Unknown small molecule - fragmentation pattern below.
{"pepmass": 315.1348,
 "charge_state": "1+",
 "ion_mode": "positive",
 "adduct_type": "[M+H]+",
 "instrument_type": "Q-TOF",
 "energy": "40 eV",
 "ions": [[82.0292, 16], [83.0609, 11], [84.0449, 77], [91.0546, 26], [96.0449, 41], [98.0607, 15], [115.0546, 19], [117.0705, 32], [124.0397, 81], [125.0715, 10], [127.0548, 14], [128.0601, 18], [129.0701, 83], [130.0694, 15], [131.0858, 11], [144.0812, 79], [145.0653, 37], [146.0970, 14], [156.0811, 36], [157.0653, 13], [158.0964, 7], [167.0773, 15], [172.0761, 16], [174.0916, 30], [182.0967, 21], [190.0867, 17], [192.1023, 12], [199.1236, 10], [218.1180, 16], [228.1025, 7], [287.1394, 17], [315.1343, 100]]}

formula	C17H18N2O4
smiles	Cc1nc(C)c(C(=O)N2CC(C(=O)O)C(c3ccccc3)C2)o1
